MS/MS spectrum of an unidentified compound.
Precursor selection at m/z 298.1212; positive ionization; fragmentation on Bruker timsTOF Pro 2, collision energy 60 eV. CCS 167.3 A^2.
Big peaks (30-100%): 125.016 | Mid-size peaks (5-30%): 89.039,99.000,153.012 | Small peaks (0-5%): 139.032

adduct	[M+H]+
formula	C15H20ClNO3
rdbe	6
smiles	COCC(NC(=O)c1ccc(Cl)cc1C)C1CCCO1
